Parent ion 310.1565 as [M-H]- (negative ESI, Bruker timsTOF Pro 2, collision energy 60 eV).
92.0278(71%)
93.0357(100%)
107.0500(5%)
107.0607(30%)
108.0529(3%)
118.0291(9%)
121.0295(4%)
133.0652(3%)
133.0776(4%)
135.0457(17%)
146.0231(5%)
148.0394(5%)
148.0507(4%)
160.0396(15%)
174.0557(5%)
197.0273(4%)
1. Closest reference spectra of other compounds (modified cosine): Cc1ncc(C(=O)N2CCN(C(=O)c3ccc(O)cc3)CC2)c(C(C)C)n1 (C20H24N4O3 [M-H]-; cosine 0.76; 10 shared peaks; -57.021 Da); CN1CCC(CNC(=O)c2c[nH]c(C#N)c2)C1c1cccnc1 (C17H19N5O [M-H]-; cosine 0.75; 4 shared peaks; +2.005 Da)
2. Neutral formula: C18H21N3O2
3. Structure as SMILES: C1CN(c2cccc(C)n2)CC(C)N1C(=O)c1cccc(O)c1
